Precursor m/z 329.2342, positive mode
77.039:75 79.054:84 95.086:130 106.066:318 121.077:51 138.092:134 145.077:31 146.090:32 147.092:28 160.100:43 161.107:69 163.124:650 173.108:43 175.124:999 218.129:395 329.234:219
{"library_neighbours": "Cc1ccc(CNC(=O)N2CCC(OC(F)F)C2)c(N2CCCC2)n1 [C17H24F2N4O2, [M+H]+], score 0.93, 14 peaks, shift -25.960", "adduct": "[M+H]+", "formula": "C19H28N4O", "groups": "urea; pyridine; pyrrolidine", "smiles": "Cc1ccc(CNC(=O)N2CC3CCCC3C2)c(N2CCCC2)n1", "instrument": "Bruker timsTOF Pro 2", "collision_energy": "20/40/60 eV combined", "ccs": "186.2"}
